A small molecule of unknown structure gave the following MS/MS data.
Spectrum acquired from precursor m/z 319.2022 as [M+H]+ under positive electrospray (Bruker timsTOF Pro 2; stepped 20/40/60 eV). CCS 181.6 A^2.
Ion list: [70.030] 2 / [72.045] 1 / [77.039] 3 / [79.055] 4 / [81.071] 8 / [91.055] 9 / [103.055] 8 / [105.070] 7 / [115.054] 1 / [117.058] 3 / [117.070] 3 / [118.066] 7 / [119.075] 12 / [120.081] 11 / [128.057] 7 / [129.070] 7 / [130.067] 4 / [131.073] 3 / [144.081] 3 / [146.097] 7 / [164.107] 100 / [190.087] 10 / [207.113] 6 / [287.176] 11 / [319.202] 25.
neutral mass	318.1943
precursor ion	C18H27N2O3+
fragments	287.176 C17H23N2O2+; 190.087 C11H12NO2+; 164.107 C10H14NO+; 120.081 C8H10N+; 119.075 C8H9N+; 103.055 C8H7+; 91.055 C7H7+; 81.071 C6H9+
neutral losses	CH4O (methanol) to 287.176
diagnostic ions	91.055 = benzyl/tropylium
formula	C18H26N2O3
rdbe	7
groups	methoxy; urea; benzene ring; morpholine
smiles	COC1CCC(NC(=O)N2CCOC(c3ccccc3)C2)CC1
